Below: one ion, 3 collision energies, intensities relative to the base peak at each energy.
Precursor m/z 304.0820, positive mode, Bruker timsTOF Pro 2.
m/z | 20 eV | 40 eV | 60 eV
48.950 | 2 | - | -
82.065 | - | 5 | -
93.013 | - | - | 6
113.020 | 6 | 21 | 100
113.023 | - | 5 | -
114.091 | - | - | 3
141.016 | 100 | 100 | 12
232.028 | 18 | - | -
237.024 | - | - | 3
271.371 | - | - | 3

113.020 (C6H3F2+) becomes the base peak at high energy, while 141.016 (C7H3F2O+) holds that role at low energy.
Q: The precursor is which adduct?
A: [M+H]+
Q: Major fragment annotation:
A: 141.016 C7H3F2O+; 113.020 C6H3F2+
Q: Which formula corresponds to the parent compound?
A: C13H15F2NO3S
Q: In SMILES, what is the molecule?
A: O=C(c1cc(F)cc(F)c1)N1CCS(=O)(=O)C(C)C1C
